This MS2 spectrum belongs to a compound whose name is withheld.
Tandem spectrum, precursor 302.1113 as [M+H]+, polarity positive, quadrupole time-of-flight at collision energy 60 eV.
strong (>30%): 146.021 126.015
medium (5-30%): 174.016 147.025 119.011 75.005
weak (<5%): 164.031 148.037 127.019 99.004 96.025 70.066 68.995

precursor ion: C13H15F3N3O2+
formula: C13H14F3N3O2
rdbe: 7
smiles: CC1NC(=O)CCC1NC(=O)c1cncc(C(F)(F)F)c1
